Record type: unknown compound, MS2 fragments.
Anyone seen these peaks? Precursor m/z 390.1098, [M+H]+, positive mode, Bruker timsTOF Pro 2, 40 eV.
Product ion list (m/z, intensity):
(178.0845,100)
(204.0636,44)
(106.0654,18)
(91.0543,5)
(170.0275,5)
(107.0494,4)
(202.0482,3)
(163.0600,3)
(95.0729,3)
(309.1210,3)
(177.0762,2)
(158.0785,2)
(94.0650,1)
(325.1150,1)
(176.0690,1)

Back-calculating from [M+H]+, 390.1098 - 1.0073 yields a neutral mass of 389.1025 Da.
Against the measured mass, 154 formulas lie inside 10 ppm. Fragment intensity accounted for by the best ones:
C9H18F3N9OS2 -0.7 ppm, 100%
C15H21Cl2N5O3 +1.0 ppm, 100%
C16H18F3N3O3S +1.1 ppm, 100%
C11H16FN9O4S -1.2 ppm, 100%
C14H15N9O3S +1.7 ppm, 100%
C16H18F3N3O3S or C15H21Cl2N5O3? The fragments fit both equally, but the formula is C16H18F3N3O3S (+1.1 ppm, RDBE 8).
How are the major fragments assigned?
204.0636 C9H9F3NO+, loss of C7H10N2O2S
202.0482 C9H7F3NO+, loss of C7H12N2O2S
178.0845 C8H11F3N+, loss of C8H8N2O3S
170.0275 C7H8NO2S+, loss of C9H11F3N2O
107.0494 C7H7O+, loss of C9H12F3N3O2S
106.0654 C7H8N+, loss of C9H11F3N2O3S
91.0543 C7H7+, loss of C9H12F3N3O3S; benzyl/tropylium
Substructure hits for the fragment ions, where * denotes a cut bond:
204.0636 *C(=O)c1cc(C)n(CC(F)(F)F)c1C
202.0482 *C(=O)c1cc(C)n(CC(F)(F)F)c1C
178.0845 *c1cc(C)n(CC(F)(F)F)c1C
170.0275 *Cc1ccc(S(N)(=O)=O)cc1
Our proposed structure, Cc1cc(C(=O)NCc2ccc(S(N)(=O)=O)cc2)c(C)n1CC(F)(F)F, matches the formula C16H18F3N3O3S.
